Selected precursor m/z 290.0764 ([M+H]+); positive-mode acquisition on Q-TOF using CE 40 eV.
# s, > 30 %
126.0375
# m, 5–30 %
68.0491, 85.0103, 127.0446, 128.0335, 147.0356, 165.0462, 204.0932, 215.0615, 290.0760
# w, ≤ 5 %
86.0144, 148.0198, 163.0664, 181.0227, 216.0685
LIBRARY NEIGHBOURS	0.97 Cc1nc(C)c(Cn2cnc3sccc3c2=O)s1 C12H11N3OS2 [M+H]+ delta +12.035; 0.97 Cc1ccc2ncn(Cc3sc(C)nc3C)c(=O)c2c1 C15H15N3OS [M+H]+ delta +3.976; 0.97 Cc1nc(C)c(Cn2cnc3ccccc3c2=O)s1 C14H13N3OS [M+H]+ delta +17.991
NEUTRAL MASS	289.0685
CANDIDATE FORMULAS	C14H12FN3OS (+2.1 ppm), C13H14ClF2NO2 (+3.5 ppm), C8H14F3N3O3S (-5.8 ppm), C16H10F3NO (-8.0 ppm); 44 CHNOPSFCl formulas within 10 ppm
FORMULA	C14H12FN3OS
PRECURSOR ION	C14H13FN3OS+
NAME	3-[(2,4-dimethyl-1,3-thiazol-5-yl)methyl]-7-fluoro-3,4-dihydroquinazolin-4-one
SMILES	Cc1nc(C)c(Cn2cnc3cc(F)ccc3c2=O)s1
